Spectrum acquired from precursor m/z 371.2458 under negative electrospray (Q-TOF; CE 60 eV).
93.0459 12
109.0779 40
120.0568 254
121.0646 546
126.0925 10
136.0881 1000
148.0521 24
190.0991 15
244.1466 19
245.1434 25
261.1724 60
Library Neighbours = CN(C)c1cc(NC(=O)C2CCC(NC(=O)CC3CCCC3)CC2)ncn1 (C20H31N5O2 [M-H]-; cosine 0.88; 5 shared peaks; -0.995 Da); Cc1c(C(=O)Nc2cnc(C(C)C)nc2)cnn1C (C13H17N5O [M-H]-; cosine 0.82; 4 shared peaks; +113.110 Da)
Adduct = [M-H]-
Formula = C21H32N4O2
Precursor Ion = C21H31N4O2-
Smiles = CC(C)c1ncc(NC(=O)C2CCC(NC(=O)CC3CCCC3)CC2)cn1
